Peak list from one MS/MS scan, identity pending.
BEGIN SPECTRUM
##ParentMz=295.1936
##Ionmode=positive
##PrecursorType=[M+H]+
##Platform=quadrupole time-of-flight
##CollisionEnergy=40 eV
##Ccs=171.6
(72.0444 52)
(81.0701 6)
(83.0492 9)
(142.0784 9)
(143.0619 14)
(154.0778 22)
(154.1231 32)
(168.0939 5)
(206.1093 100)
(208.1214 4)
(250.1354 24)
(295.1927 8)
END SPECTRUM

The [M+H]+ assignment implies a neutral mass of 295.1936 - 1.0073 = 294.1863 Da.
Against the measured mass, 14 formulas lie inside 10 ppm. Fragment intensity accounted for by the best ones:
C15H23FN4O +2.5 ppm, 99%
C14H28ClFN2O -3.7 ppm, 63%
C10H26N6O2S +8.6 ppm, 92%
m/z 142.0784: C6H9FN3+ (C15H23FN4O); unassigned (C10H26N6O2S).
Top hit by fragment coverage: C15H23FN4O [+2.5 ppm, RDBE 6]
Assigned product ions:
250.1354 C13H17FN3O+, loss of dimethylamine or ethylamine (C2H7N)
206.1093 C11H13FN3+, loss of C4H11NO
168.0939 C8H11FN3+, loss of C7H13NO
154.1231 C9H16NO+, loss of C6H8FN3
154.0778 C7H9FN3+, loss of C8H15NO
142.0784 C6H9FN3+, loss of C9H15NO
83.0492 C5H7O+, loss of C10H17FN4
81.0701 C6H9+, loss of C9H15FN4O
72.0444 C3H6NO+, loss of C12H18FN3
Structural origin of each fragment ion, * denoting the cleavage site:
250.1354 *C(=O)CC1CCN(c2ncnc(CC)c2F)CC1
206.1093 *C1CCN(c2ncnc(CC)c2F)CC1
154.1231 *CCC(CC*)CC(=O)N(C)C
142.0784 *N(*)c1ncnc(CC)c1F
With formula C15H23FN4O, the structure that explains the spectrum is CCc1ncnc(N2CCC(CC(=O)N(C)C)CC2)c1F.
